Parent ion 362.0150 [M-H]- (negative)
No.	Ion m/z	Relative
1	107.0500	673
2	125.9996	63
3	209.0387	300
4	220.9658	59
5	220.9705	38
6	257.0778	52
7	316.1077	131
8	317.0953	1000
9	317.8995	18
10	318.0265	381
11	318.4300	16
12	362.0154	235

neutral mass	363.0219
formula	C15H14BrN3O3
fragments	318.0265 C14H13BrN3O-; 220.9705 C9H6BrN2-
neutral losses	CO2 (carbon dioxide) to 318.0265
smiles	O=C(O)C1CCN(C(=O)c2cnn(-c3cccc(Br)c3)c2)C1
instrument	Bruker timsTOF Pro 2
collision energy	20 eV
ccs	184.6
